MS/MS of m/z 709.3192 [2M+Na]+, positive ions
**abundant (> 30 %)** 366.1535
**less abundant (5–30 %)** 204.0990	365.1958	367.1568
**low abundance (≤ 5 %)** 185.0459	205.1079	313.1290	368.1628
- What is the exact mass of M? 343.1644
- Neutral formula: C17H21N5O3
- Any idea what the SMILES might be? COc1ccccc1CN(CCO)C(=O)Nc1ccn(CCC#N)n1
- Instrument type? Bruker timsTOF Pro 2
- Energy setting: 40 eV
- CCS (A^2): 258.2
